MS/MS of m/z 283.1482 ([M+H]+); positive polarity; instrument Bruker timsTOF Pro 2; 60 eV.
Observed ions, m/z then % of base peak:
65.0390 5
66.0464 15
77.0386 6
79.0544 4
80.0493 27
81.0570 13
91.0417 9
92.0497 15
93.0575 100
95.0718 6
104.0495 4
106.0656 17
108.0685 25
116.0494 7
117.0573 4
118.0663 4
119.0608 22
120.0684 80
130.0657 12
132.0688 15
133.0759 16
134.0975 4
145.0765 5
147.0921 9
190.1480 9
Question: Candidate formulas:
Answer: C14H22N2O2S (+2.6 ppm), C19H19FO (-3.8 ppm), C16H20F2O2 (-7.8 ppm), C7H19FN8OS (+8.0 ppm); 21 CHNOPSFCl formulas within 10 ppm
Question: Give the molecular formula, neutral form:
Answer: C14H22N2O2S
Question: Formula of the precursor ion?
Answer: C14H23N2O2S+
Question: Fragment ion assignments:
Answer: 120.0684 C7H8N2+, 119.0608 C7H7N2+, 108.0685 C6H8N2+, 106.0656 C7H8N+, 93.0575 C6H7N+
Question: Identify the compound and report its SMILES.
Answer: CCS(=O)(=O)Nc1cccc(N2CCCCCC2)c1
